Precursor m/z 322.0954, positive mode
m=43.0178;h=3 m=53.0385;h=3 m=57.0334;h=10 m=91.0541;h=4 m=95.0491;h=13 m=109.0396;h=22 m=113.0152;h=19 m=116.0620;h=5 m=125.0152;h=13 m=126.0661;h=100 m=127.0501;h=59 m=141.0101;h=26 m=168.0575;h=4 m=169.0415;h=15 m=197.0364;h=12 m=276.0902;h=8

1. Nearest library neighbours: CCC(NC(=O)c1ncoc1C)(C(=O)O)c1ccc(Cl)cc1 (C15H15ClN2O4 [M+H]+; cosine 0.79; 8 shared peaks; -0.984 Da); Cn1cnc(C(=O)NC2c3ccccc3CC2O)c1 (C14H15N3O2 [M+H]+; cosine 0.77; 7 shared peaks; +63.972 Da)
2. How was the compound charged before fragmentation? [M+H]+
3. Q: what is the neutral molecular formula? C15H16ClN3O3
4. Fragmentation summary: 197.0364 C10H10ClO2+, 169.0415 C9H10ClO+, 141.0101 C7H6ClO+, 126.0661 C5H8N3O+, 125.0152 C7H6Cl+, 113.0152 C6H6Cl+, 109.0396 C5H5N2O+, 57.0334 C3H5O+
5. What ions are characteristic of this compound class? 125.0152 = chlorobenzyl
6. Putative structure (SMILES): CCC(NC(=O)c1cc(C)[nH]n1)(C(=O)O)c1ccc(Cl)cc1
7. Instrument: Orbitrap ID-X
8. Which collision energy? NCE 15/20/60 merged
